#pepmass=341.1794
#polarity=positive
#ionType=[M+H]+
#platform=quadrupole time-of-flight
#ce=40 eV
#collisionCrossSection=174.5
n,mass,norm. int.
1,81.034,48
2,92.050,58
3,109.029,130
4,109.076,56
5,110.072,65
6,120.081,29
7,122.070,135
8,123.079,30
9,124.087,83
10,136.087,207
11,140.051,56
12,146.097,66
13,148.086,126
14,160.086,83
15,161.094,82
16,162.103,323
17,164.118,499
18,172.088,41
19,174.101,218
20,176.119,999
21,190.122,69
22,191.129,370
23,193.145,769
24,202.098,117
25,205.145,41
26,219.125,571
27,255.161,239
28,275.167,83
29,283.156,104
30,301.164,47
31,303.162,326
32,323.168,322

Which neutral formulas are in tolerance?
C16H22F2N4O2 (+3.1 ppm), C18H28O4S (+3.8 ppm), C10H24N6O7 (+4.3 ppm); 39 CHNOPSFCl formulas within 10 ppm
Neutral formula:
C16H22F2N4O2
Structure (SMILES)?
O=C(N1CCCC(c2n[nH]c(C3CC3)n2)C1)C(F)(F)C1(O)CCC1
